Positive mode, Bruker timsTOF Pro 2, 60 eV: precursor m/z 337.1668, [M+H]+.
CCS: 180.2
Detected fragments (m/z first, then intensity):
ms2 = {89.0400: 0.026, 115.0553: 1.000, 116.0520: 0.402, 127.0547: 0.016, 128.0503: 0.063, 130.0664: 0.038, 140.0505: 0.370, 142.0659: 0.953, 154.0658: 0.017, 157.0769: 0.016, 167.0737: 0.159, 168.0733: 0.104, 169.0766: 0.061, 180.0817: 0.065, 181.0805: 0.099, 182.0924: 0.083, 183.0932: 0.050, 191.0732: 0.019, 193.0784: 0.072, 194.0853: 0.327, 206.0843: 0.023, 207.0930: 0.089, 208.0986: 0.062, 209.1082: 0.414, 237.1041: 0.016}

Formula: C19H20N4O2
Smiles: OCc1cc2ccccc2nc1N1CCC(c2nc(C3CC3)no2)C1
